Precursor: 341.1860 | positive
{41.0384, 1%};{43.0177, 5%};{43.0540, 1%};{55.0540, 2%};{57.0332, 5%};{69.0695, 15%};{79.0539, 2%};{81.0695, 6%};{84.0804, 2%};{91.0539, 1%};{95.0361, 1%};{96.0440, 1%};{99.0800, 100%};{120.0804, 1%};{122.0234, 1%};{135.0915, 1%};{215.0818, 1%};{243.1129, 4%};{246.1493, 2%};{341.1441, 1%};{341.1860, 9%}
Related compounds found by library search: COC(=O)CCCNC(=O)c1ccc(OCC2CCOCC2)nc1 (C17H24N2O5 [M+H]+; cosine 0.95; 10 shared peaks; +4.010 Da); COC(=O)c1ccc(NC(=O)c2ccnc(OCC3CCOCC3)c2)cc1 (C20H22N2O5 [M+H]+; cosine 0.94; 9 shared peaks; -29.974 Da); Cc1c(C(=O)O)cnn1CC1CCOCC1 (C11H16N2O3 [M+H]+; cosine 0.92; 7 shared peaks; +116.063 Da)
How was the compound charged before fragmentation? [M+H]+
Possible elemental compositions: C20H24N2O3 (+0.1 ppm), C15H25ClN6O (+2.6 ppm), C18H29O4P (-4.8 ppm); 20 CHNOPSFCl formulas within 5 ppm
Predicted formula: C20H24N2O3
Can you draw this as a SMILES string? CCN(C(=O)c1ccnc(OCC2CCOCC2)c1)c1ccccc1
Instrument: Orbitrap ID-X
CE: stepped or merged NCE 15/20/60
